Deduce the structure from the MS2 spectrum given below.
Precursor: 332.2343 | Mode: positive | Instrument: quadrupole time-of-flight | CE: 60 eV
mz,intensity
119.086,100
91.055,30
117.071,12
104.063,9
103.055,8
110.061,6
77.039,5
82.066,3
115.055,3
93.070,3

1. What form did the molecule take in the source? [M+H]+
2. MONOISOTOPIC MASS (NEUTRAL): 331.2260
3. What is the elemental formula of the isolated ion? C19H30N3O2+
4. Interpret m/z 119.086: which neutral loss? C10H19N3O2
5. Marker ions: 91.055 = benzyl/tropylium; 77.039 = phenyl
6. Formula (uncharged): C19H29N3O2
7. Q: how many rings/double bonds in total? 7
8. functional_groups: lactam; secondary amine; tertiary amine; benzene ring; morpholine
9. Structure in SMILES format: c1(CNC2CC(=O)N(CCN3CCOCC3)C2)cccc(C)c1C
